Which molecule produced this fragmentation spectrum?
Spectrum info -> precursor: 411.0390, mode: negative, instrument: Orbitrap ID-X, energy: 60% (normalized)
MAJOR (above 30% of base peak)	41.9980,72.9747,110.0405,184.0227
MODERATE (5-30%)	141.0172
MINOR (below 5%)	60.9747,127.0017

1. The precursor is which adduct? [M+Cl]-
2. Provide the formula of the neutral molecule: C18H14F2N2O3S
3. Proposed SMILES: O=C(CSC1CC(=O)N(c2ccc(F)cc2)C1=O)Nc1cccc(F)c1
